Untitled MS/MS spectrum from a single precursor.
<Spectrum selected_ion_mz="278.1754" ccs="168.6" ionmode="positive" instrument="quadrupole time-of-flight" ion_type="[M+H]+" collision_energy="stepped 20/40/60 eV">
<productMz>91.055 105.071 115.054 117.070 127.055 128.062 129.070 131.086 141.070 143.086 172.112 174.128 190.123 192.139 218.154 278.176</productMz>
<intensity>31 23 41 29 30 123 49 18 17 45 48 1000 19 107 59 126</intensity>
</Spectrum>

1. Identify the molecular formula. C16H23NO3
2. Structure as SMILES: COC(C)C(=O)N1CCC(c2ccccc2CO)CC1
